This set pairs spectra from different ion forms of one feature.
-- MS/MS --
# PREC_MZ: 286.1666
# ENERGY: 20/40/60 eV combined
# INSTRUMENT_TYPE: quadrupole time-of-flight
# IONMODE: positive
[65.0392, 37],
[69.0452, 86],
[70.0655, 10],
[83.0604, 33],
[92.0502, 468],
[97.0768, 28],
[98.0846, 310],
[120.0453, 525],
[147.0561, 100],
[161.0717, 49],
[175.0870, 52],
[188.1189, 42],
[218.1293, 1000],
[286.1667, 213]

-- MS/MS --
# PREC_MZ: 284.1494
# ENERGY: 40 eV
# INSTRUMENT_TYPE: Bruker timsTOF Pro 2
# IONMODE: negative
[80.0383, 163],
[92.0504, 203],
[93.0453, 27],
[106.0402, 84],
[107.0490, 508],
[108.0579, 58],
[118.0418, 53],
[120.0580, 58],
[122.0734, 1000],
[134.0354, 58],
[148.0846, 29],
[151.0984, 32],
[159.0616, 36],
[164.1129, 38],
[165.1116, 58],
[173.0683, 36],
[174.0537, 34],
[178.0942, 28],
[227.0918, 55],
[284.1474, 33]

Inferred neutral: 285.1593 from 286.1666 as [M+H]+, 285.1567 from 284.1494 as [M-H]-
Predicted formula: C15H19N5O. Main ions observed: from the [M-H]- precursor, 165.1116 C8H13N4-; 134.0354 C6H4N3O-; 106.0402 C5H4N3-; 92.0504 C6H6N-; 80.0383 C4H4N2-. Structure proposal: Cc1ccc(C(=O)N2CCN(C)C(c3ncc[nH]3)C2)cn1.
